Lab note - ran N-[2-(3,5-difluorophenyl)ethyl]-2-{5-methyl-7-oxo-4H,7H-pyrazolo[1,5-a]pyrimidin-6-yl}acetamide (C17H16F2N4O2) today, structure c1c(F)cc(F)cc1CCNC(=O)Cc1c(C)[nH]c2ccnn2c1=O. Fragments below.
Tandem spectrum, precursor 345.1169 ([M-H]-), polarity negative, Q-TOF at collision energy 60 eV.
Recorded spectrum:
m/z | I(rel) % | Ion
:-: | :-: | :-:
82.041 | 8 | 
87.023 | 5 | C7H3-
90.034 | 8 | 
92.050 | 4 | 
98.024 | 7 | 
106.041 | 19 | C5H4N3-
106.066 | 5 | 
107.030 | 10 | C7H4F-
108.020 | 15 | 
127.036 | 17 | C7H5F2-
131.037 | 15 | 
132.046 | 25 | 
132.057 | 14 | C7H6N3-
147.057 | 3 | C8H7N2O-
148.052 | 8 | C7H6N3O-
160.051 | 100 | C8H6N3O-
162.066 | 6 | C8H8N3O-
175.062 | 21 | C8H7N4O-
187.038 | 6 | 
188.046 | 8 | C9H6N3O2-
